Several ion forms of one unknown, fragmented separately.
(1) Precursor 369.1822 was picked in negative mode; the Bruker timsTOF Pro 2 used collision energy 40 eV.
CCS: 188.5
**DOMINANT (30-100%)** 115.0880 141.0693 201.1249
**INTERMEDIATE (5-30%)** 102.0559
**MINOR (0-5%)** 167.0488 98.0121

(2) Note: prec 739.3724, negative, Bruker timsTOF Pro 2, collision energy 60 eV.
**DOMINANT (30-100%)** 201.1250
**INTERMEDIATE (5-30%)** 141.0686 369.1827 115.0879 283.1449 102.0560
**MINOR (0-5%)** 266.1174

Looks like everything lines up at 370.1895 from 369.1822 as [M-H]-, 370.1898 from 739.3724 as [2M-H]- neutral.
Which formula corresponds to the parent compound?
C21H26N2O4
Key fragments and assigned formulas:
from the [M-H]- precursor, 201.1249 C9H17N2O3-, 167.0488 C12H7O-, 141.0693 C11H9-, 115.0880 C5H11N2O-, 102.0559 C4H8NO2-
Predicted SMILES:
CC(CNC(=O)C(NC(=O)Cc1ccc2ccccc2c1)C(C)C)C(=O)O
